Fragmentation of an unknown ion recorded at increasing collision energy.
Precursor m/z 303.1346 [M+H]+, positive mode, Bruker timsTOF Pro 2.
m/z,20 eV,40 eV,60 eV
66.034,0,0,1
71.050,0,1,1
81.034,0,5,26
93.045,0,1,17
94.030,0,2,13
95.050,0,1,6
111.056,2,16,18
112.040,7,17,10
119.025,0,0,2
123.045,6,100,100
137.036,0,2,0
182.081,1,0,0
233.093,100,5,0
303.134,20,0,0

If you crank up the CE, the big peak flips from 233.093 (C12H13N2O3+) to 123.045 (C7H7O2+).
What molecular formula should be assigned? C16H18N2O4. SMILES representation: c1(OC2CCOC2)cc(NC(=O)c2cc(C)oc2C)ccn1.
